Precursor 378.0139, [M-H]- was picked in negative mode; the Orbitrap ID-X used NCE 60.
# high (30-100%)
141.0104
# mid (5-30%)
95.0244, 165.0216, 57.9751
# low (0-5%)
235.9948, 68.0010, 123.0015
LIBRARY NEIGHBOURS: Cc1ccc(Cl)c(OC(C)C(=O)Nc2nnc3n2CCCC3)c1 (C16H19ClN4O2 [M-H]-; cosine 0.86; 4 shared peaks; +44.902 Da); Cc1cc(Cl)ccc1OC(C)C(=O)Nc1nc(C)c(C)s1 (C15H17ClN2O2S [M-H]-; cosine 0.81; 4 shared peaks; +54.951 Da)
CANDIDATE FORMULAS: C16H14ClN3O2S2 (-1.1 ppm), C14H8ClF2N7S (-1.8 ppm), C13H14FNO7S2 (+4.2 ppm), C12H7FN7O5P (-4.9 ppm); 91 CHNOPSFCl formulas within 5 ppm
FORMULA: C16H14ClN3O2S2
RDBE: 11
GROUPS: amide; benzene ring; thiophene; aryl chloride
SMILES: Cc1cc(Cl)ccc1OC(C)C(=O)Nc1nnc(-c2cccs2)s1
